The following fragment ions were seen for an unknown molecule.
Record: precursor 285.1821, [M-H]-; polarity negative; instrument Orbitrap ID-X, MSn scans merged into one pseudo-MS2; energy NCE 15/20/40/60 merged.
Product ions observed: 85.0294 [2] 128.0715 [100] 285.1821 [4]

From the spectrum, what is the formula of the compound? C14H26N2O4. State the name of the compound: 1-[(2-ethyl-2-methoxybutyl)carbamoyl]-3-methylpyrrolidine-3-carboxylic acid. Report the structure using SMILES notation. CCC(CC)(CNC(=O)N1CCC(C)(C(=O)O)C1)OC.
